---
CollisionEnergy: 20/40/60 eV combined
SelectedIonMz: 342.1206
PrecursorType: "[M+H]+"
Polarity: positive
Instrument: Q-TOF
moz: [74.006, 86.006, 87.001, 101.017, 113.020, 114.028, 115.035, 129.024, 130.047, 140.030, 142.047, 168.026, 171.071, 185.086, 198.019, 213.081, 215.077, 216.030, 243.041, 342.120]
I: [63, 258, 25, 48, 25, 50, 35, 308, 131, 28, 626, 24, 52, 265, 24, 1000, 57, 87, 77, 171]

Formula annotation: C14H17F2N5OS
Q: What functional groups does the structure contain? amide, thioether, benzene ring, aryl fluoride
Tentative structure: CCCCn1nnnc1CSCC(=O)Nc1ccc(F)c(F)c1
